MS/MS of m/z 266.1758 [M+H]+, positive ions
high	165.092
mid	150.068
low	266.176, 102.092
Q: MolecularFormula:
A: C15H23NO3
Q: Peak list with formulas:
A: 165.092 C10H13O2+; 150.068 C9H10O2+
Q: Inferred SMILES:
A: COc1cccc(C(C)NCC2(CO)CC2)c1OC
Q: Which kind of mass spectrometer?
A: Bruker timsTOF Pro 2
Q: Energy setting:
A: 20 eV
Q: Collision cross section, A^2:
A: 161.7
